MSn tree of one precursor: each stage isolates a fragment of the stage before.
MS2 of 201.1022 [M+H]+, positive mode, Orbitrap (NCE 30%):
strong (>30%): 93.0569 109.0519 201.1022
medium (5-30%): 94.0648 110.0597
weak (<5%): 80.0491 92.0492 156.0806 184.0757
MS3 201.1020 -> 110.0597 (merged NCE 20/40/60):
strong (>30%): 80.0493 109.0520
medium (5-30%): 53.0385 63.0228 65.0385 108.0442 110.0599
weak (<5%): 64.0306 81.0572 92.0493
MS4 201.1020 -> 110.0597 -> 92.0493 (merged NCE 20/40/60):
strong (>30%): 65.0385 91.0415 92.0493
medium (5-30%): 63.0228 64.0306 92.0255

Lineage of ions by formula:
C12H13N2O+ -(C6H5N)-> C6H8NO+ -(H2O)-> C6H6N+
Neutral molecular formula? C12H12N2O
Resolved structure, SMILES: Oc1ccccc1NCc1ccccn1
